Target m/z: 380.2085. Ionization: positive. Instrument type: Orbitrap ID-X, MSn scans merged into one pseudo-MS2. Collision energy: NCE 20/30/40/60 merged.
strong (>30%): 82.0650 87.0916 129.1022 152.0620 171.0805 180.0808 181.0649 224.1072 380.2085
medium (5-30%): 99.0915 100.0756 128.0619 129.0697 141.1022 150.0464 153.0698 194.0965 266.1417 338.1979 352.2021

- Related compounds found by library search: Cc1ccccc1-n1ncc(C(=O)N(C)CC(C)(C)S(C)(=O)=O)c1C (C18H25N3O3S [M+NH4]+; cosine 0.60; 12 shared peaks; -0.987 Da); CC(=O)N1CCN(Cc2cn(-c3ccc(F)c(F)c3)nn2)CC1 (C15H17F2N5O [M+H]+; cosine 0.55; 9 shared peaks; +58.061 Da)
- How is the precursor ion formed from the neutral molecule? [M+H]+
- Possible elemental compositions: C13H27ClFN9O (+0.3 ppm), C18H34FNO2S2 (-0.7 ppm), C21H25N5O2 (+1.1 ppm), C18H26FN5O3 (-2.0 ppm), C20H30ClN3O2 (-3.8 ppm); 23 CHNOPSFCl formulas within 5 ppm
- Molecular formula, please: C21H25N5O2
- What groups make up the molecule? amide; tertiary amine; benzene ring; piperazine
- Annotated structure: CC(=O)N1CCN(Cc2cn(CCOc3cccc4ccccc34)nn2)CC1
